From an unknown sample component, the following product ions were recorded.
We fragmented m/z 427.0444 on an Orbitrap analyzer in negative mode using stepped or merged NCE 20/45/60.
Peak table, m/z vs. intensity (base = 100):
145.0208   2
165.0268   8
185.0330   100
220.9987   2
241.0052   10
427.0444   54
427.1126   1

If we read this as [M-H]-, the neutral should be 427.0444 + 1.0073 = 428.0517 Da.
Accurate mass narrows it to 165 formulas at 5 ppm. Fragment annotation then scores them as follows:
C15H11F3N6O4S +0.5 ppm, 100%
C15H17ClF4N4S2 -0.6 ppm, 100%
C16H15F2N4O4PS -0.7 ppm, 100%
C13H13F5N6OS2 +1.0 ppm, 100%
C18H10F6N4S -3.2 ppm, 100%
Parsimony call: C18H10F6N4S (-3.2 ppm, RDBE 13) beats C15H11F3N6O4S, which covers the fragments equally but needs more heteroatom kinds.
With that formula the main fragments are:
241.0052 C10H4F3N2S-, loss of C8H5F3N2
185.0330 C8H4F3N2-, loss of C10H5F3N2S
165.0268 C8H3F2N2-, loss of C10H6F4N2S
Portions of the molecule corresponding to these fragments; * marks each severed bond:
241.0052 *c1csc(Nc2ccc(C(F)(F)F)cc2)n1
185.0330 *c1c(C(F)(F)F)nc2ccccn12
Structure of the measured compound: Antitumor Compound 1, C18H10F6N4S, FC(F)(F)c1ccc(Nc2nc(-c3c(C(F)(F)F)nc4ccccn34)cs2)cc1.
